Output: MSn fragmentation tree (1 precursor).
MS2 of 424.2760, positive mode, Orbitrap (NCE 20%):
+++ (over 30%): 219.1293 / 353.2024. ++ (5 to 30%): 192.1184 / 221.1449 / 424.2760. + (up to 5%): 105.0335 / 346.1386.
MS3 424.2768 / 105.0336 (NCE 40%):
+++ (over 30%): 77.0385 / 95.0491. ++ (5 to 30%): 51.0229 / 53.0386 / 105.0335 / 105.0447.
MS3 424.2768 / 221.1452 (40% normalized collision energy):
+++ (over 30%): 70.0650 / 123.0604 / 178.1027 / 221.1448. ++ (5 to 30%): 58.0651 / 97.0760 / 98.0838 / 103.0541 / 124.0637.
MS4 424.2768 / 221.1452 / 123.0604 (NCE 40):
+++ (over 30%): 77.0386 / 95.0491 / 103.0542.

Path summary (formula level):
C26H35FN3O+, minus C19H30FN3 gives C7H5O+
C26H35FN3O+, minus C13H17NO gives C13H18FN2+, minus C5H10N2 gives C8H8F+
Adduct	[M+H]+
Formula	C26H34FN3O
Smiles	CC(CN1CCN(CC(c2ccc(F)cc2)N2CCCC2)CC1)C(=O)c1ccccc1
